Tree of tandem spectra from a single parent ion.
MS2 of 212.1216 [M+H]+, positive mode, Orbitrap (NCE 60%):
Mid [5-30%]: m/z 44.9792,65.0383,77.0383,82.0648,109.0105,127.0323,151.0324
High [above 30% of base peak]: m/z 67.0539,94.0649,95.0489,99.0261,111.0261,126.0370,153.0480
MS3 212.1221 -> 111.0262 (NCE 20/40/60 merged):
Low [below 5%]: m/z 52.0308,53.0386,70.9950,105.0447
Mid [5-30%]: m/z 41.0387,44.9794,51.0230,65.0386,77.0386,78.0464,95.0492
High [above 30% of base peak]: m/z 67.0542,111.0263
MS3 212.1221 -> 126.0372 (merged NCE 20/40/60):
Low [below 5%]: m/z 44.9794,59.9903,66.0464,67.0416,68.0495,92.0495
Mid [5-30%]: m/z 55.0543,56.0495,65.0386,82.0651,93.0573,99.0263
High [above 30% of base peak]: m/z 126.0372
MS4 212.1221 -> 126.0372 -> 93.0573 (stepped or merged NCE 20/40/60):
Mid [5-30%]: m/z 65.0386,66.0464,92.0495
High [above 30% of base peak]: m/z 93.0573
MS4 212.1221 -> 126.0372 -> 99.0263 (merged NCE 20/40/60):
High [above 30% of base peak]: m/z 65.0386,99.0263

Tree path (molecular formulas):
C10H18N3S+ -(C4H10N2)-> C6H8NS+ -(HS)-> C6H7N+
C10H18N3S+ -(C4H10N2)-> C6H8NS+ -(CHN)-> C5H7S+
Q: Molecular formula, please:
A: C10H17N3S
Q: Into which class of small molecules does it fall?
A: Amines
Q: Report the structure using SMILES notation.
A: CCCNC1CCc2nc(N)sc2C1
